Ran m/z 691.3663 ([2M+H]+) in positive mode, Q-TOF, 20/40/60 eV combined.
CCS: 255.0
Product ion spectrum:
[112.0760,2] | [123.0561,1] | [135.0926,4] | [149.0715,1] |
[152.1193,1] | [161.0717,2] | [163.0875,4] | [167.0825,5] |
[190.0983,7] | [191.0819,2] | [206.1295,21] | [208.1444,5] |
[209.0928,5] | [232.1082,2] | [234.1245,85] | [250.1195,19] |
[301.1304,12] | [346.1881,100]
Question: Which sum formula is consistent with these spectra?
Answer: C17H23N5O3
Question: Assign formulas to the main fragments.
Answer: 346.1881 C17H24N5O3+; 301.1304 C15H17N4O3+; 250.1195 C12H16N3O3+; 234.1245 C12H16N3O2+; 206.1295 C11H16N3O+
Question: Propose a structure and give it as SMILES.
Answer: C1(=O)CC(C(=O)Nc2c(C)noc2C)C(c2cnn(C)c2C)N1CC
